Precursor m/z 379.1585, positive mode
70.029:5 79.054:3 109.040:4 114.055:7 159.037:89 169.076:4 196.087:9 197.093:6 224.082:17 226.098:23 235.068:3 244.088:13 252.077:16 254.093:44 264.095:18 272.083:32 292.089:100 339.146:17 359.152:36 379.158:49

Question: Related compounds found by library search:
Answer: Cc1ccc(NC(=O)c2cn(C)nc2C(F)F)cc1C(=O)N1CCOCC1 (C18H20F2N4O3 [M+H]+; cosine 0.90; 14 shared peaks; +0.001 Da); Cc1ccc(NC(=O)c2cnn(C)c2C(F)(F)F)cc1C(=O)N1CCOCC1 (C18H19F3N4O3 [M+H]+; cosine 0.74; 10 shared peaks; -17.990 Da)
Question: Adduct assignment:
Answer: [M+H]+
Question: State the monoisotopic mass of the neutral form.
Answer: 378.1503
Question: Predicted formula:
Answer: C18H20F2N4O3
Question: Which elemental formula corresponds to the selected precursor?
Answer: C18H21F2N4O3+
Question: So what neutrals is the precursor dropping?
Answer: FH (hydrogen fluoride) to 359.152; C4H9NO (morpholine) to 292.089
Question: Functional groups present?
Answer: amide, benzene ring, morpholine, pyrazole
Question: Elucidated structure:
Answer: Cc1ccc(NC(=O)c2cnn(C)c2C(F)F)cc1C(=O)N1CCOCC1
Question: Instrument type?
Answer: Bruker timsTOF Pro 2
Question: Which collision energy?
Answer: 20/40/60 eV combined
Question: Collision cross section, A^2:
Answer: 192.6
